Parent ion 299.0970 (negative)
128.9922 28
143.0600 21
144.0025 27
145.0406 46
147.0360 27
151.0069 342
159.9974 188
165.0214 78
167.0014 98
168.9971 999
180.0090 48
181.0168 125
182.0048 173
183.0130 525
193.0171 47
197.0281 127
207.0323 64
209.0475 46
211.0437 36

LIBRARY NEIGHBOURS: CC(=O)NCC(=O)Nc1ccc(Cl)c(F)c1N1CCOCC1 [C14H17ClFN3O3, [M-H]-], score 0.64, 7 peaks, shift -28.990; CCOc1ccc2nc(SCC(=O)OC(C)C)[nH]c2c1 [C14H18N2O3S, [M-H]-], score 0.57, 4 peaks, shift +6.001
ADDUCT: [M-H]-
CANDIDATE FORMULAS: C14H18ClFN2O2 (+0.6 ppm), C15H22ClO2P (-1.1 ppm), C12H23ClFO3P (-4.9 ppm), C11H24O5S2 (-7.5 ppm), C9H18F2N4O3S (-8.3 ppm); 39 CHNOPSFCl formulas within 10 ppm
FORMULA: C14H18ClFN2O2
SMILES: CCCC(=O)Nc1ccc(Cl)c(F)c1N1CCOCC1
INSTRUMENT: Bruker timsTOF Pro 2
COLLISION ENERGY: 40 eV
CCS: 167.6
